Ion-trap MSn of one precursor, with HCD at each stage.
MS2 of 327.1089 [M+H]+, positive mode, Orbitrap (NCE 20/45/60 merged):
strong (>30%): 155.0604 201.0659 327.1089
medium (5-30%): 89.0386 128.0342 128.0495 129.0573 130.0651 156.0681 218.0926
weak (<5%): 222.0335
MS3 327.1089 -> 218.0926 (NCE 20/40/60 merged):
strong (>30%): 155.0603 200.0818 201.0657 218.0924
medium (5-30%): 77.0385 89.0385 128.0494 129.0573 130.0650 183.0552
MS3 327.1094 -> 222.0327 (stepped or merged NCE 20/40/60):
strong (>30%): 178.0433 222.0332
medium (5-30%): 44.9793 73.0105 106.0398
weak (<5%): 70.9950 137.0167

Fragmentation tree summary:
C16H15N4O4+ -(C5H3NO2)-> C11H12N3O2+
FORMULA: C16H14N4O4
SMILES: Cc1ocnc1C(=O)NCc1cccc(-n2ccc(C(=O)O)n2)c1
